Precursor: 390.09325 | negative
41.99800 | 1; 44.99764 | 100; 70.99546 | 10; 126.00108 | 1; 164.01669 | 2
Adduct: [M+HCOO]-
Neutral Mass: 345.0947
Formula: C17H16FN3O2S
Smiles: c1(F)ccc(CNC(=O)NCc2sc(-c3ccco3)nc2C)cc1
Instrument: Orbitrap ID-X
Collision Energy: NCE 60
